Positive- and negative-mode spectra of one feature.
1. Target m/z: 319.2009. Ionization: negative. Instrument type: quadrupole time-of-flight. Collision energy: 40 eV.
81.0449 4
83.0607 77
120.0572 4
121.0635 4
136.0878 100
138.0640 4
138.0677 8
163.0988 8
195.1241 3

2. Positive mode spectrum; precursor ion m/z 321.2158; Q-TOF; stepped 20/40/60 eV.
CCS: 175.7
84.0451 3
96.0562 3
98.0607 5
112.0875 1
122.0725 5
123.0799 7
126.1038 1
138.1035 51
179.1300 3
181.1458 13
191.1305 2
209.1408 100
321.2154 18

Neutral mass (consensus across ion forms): 320.2082 from 319.2009 as [M-H]-; 320.2085 from 321.2158 as [M+H]+
Write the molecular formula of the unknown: C14H24N8O
Can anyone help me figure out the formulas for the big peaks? from the [M+H]+ precursor, 209.1408 C10H17N4O+, 181.1458 C9H17N4+, 138.1035 C7H12N3+, 122.0725 C6H8N3+, 98.0607 C5H8NO+
Canonical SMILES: CCCn1nnnc1CN1CCOC(c2nc(C(C)C)n[nH]2)C1
